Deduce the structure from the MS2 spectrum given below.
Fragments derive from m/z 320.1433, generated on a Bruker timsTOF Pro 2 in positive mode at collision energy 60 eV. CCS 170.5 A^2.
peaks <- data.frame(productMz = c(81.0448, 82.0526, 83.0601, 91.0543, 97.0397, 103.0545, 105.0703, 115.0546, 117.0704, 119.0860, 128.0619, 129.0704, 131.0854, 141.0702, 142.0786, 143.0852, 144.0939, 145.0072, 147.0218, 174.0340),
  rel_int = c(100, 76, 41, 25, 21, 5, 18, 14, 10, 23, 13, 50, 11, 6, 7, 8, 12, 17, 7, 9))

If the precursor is [M+H]+, then M = 320.1433 - 1.0073 = 319.1360 Da.
Formula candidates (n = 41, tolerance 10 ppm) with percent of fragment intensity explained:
C16H21N3O2S +1.8 ppm, 98%
C11H16F3N7O -2.6 ppm, 95%
C16H18FN3O3 +8.8 ppm, 97%
The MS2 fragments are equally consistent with C16H21N3O2S and with C16H18FN3O3; C16H21N3O2S is the formula (+1.8 ppm, RDBE 8).
Interpretation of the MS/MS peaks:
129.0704 C10H9+, loss of C6H13N3O2S
119.0860 C9H11+, loss of C7H11N3O2S
105.0703 C8H9+, loss of C8H13N3O2S
91.0543 C7H7+, loss of C9H15N3O2S; benzyl/tropylium
83.0601 C4H7N2+, loss of C12H15NO2S
82.0526 C4H6N2+, loss of C12H16NO2S
81.0448 C4H5N2+, loss of C12H17NO2S
Fragment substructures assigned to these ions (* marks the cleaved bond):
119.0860 *C(*)c1ccc(C)cc1C
105.0703 *c1ccc(C)cc1C
83.0601 *c1ccnn1C
82.0526 *c1ccnn1C
The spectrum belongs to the C16H21N3O2S compound Cc1ccc(C2CCN(S(=O)(=O)c3ccnn3C)C2)c(C)c1.
